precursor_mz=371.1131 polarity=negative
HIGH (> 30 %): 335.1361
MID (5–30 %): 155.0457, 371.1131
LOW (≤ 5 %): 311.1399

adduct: [M+Cl]-
candidate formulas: C15H20N4O5 (+1.0 ppm), C10H23F3N4O3S (-1.8 ppm), C17H30Cl2S (-2.5 ppm); 26 CHNOPSFCl formulas within 5 ppm
formula: C15H20N4O5
fragments: 335.1361 C15H19N4O5-, 155.0457 C6H7N2O3-
smiles: CNC(=O)c1ccc(OC)c(NC(=O)CNC(=O)CNC(C)=O)c1
instrument: Orbitrap ID-X
collision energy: NCE 15
